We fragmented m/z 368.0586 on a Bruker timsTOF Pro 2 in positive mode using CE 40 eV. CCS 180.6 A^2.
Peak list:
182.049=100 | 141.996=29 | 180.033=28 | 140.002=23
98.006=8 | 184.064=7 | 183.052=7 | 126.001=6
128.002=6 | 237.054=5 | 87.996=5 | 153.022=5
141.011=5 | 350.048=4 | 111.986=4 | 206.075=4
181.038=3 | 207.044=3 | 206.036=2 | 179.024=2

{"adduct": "[M+H]+", "formula": "C14H14ClN5O3S", "smiles": "O=C(O)c1csc(CNC(=O)c2nc(N3CCCC3)ncc2Cl)n1"}
